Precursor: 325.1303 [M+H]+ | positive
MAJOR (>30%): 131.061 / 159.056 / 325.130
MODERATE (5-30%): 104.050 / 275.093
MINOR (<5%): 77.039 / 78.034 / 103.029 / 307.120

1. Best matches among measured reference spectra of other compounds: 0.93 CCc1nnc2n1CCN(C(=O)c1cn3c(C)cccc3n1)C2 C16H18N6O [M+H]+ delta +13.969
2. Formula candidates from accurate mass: C11H21ClF4N2O2 (+0.8 ppm), C17H16N4O3 (+2.4 ppm), C15H18F2N4S (+3.1 ppm), C12H17ClN8O (+5.1 ppm); 50 CHNOPSFCl formulas within 10 ppm
3. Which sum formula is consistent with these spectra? C17H16N4O3
4. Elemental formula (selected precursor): C17H17N4O3+
5. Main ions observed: 275.093 C16H11N4O+; 159.056 C9H7N2O+; 131.061 C8H7N2+; 104.050 C7H6N+; 103.029 C6H3N2+
6. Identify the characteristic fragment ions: 77.039 = phenyl
7. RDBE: 12
8. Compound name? methyl N-(4-{5-methylimidazo[1,2-a]pyridine-2-amido}phenyl)carbamate
9. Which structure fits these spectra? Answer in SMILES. COC(=O)Nc1ccc(NC(=O)c2cn3c(C)cccc3n2)cc1
10. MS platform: Bruker timsTOF Pro 2
11. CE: 20/40/60 eV combined
12. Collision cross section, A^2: 173.9
